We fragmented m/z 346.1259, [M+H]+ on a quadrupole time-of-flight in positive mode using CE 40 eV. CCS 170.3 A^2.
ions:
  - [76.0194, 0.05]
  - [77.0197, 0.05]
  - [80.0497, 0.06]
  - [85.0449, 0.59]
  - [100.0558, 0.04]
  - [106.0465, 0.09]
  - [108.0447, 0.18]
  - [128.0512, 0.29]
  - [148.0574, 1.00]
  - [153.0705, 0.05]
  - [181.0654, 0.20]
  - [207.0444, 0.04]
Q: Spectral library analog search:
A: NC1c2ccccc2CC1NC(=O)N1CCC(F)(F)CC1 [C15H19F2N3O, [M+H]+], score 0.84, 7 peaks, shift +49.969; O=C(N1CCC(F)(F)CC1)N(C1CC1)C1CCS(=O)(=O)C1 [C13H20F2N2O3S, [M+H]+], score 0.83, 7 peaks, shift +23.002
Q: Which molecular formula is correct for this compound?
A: C19H17F2NO3
Q: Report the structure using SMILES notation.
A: C1CCN(C(=O)c2ccccc2-c2ccccc2C(=O)O)CC1(F)F
